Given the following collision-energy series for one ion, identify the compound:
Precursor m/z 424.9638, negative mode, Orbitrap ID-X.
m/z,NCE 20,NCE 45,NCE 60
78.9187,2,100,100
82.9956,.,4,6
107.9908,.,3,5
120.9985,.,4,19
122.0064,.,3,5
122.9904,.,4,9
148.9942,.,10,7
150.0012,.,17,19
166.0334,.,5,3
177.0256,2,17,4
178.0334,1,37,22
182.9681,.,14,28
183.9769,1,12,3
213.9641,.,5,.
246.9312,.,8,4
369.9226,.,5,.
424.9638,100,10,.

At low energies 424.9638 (C16H14BrN2O3S2-) dominates the spectrum; 78.9187 (Br-) does so at high energies.
Adduct	[M-H]-
Fragments	183.9769 C7H7BrN-; 182.9681 C6H3N2OS2-; 178.0334 C9H8NOS-; 177.0256 C9H7NOS-; 150.0012 C7H4NOS-; 120.9985 C6H3NS-; 78.9187 Br-
Formula	C16H15BrN2O3S2
Smiles	CCc1cc(-c2csc(S(=O)(=O)Nc3ccc(C)cc3Br)c2)on1
